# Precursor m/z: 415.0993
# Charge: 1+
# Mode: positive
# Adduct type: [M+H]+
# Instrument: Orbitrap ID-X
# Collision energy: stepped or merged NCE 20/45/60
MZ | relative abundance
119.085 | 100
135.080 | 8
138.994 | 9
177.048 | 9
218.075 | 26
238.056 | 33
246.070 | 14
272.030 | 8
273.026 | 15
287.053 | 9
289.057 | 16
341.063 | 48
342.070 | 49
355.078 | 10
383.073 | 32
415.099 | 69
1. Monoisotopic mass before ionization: 414.0917
2. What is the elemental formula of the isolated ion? C20H20ClN4O2S+
3. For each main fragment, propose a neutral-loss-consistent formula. 383.073 C19H16ClN4OS+, 341.063 C17H14ClN4S+, 218.075 C11H12N3S+
4. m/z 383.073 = C19H16ClN4OS+
5. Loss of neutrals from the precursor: CH4O (methanol) to 383.073, C3H6O2 (C3H6O2 (methyl acetate or propionic acid)) to 341.063
6. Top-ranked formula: C20H19ClN4O2S
7. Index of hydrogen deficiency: 13
8. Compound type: Organoheterocyclic compounds > Thienodiazepines
9. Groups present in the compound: ester; methoxy; benzene ring; thiophene; aryl chloride
10. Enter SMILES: Clc1ccc(C2=NC(CC(=O)OC)c3nnc(C)n3-c3sc(C)c(C)c32)cc1
